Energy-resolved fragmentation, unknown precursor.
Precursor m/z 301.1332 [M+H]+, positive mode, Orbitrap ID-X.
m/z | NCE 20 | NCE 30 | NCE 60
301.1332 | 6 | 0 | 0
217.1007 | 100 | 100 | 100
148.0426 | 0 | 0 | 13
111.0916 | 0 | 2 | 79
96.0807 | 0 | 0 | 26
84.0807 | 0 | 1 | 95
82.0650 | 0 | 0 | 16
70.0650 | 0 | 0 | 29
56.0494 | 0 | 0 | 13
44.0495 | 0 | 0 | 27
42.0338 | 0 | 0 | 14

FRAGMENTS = 217.1007 C9H17N2O2S+; 148.0426 C5H10NO2S+; 111.0916 C6H11N2+; 96.0807 C6H10N+; 84.0807 C5H10N+; 82.0650 C5H8N+; 70.0650 C4H8N+; 56.0494 C3H6N+
FORMULA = C12H20N4O3S
SMILES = Cc1nnc(CN2CCCC(NS(=O)(=O)C3CC3)C2)o1
